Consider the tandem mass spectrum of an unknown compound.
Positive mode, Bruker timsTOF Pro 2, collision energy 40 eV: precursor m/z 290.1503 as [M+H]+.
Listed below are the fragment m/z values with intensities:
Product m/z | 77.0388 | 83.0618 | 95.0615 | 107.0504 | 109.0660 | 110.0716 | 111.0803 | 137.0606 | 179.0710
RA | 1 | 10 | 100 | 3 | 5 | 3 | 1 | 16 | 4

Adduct [M+H]+ -> M = 290.1503 - 1.0073 = 289.1430 Da
For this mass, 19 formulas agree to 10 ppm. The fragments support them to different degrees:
C8H19N9OS -1.1 ppm, 100%
C15H19N3O3 +1.3 ppm, 100%
C12H20FN3O4 -2.6 ppm, 100%
C10H20ClN7O +4.3 ppm, 100%
C9H20N7O2P +4.9 ppm, 100%
Result: C15H19N3O3 (+1.3 ppm, RDBE 8). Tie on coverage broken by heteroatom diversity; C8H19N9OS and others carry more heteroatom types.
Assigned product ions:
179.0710 C10H11O3+, loss of C5H9N3
137.0606 C8H9O2+, loss of C7H11N3O
109.0660 C7H9O+, loss of C8H11N3O2
95.0615 C5H7N2+, loss of C10H13NO3
83.0618 C4H7N2+, loss of C11H13NO3
Correct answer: COc1ccc(OCCC(=O)NCc2c[nH]nc2C)cc1 with formula C15H19N3O3
